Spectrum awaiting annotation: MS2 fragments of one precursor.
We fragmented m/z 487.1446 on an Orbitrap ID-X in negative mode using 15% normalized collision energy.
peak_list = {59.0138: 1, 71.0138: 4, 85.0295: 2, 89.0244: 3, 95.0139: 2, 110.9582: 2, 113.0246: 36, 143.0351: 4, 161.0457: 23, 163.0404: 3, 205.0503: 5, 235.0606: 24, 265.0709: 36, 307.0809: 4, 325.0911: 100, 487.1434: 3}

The [M-H]- assignment implies a neutral mass of 487.1446 + 1.0073 = 488.1519 Da.
Even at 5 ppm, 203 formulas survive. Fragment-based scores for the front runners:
C17H26FN8O4PS -0.1 ppm, 100%
C18H20N10O7 +0.5 ppm, 99%
C21H28O13 -2.3 ppm, 99%
Fragment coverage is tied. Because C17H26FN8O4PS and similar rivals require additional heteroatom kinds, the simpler C21H28O13 is chosen (-2.3 ppm; RDBE 8).
Diagnostic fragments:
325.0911 C15H17O8-, loss of an anhydrohexose (C6H10O5)
265.0709 C13H13O6-, loss of C8H14O7
235.0606 C12H11O5-, loss of C9H16O8
205.0503 C11H9O4-, loss of C10H18O9
161.0457 C6H9O5-, loss of C15H18O8
113.0246 C5H5O3-, loss of C16H22O10; hexuronic-acid or hexose ring fragment
71.0138 C3H3O2-, loss of C18H24O11
The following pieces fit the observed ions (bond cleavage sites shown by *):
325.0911 *OC1C(O)OC(COC(=O)C=Cc2ccc(O)cc2)C(O)C1O
205.0503 *OC(*)COC(=O)C=Cc1ccc(O)cc1
161.0457 *C1OC(CO)C(O)C(O)C1O
71.0138 *C=CC(=O)O*
Structure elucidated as O=C(C=Cc1ccc(O)cc1)OCC1OC(O)C(OC2OC(CO)C(O)C(O)C2O)C(O)C1O; its formula is C21H28O13.
Why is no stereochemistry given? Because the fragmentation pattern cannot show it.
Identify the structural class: Phenylpropanoids and polyketides > Cinnamic acids and derivatives > Hydroxycinnamic acids and derivatives
